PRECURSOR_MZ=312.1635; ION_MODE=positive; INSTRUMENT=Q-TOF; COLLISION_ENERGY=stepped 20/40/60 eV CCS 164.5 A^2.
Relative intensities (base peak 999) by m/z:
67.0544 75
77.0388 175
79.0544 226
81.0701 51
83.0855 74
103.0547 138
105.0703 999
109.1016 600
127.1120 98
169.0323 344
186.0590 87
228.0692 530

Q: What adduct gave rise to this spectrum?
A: [M+H-H2O]+
Q: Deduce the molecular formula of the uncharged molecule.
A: C16H27NO4S
Q: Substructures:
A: alcohol; sulfonamide; benzene ring
Q: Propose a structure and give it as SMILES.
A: CC(C)(C)C(O)CC(CO)NS(=O)(=O)c1cc(C)ccc1C
